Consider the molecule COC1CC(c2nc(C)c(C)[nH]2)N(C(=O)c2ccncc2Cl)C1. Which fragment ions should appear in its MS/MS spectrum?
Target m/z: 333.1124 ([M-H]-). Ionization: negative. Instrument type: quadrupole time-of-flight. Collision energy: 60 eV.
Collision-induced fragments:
strong (above 30% of base peak): 133.0762 [C8H9N2-]. medium (5-30%): 92.0497 [C6H6N-] 131.0622 [C8H7N2-]. weak (below 5%): 249.0767 [C14H9N4O-].
